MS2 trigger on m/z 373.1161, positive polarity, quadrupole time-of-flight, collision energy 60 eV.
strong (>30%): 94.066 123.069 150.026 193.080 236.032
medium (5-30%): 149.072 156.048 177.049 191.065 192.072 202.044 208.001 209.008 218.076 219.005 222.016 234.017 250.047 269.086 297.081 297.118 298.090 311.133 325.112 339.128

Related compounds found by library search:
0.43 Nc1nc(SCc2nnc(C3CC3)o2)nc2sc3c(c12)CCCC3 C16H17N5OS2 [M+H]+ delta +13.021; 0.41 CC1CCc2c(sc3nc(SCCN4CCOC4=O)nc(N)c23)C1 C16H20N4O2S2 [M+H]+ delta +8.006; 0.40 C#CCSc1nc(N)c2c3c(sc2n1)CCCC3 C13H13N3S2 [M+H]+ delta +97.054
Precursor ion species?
[M+H]+
State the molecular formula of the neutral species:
C18H20N4OS2
Major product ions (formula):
250.047 C11H12N3S2+, 236.032 C10H10N3S2+, 234.017 C10H8N3S2+, 219.005 C10H7N2S2+, 218.076 C11H12N3S+, 202.044 C10H8N3S+, 156.048 C7H10NOS+, 94.066 C6H8N+
RDBE:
11
Report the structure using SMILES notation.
CC1CCc2c(sc3nc(SCc4ccn(C)c(=O)c4)nc(N)c23)C1
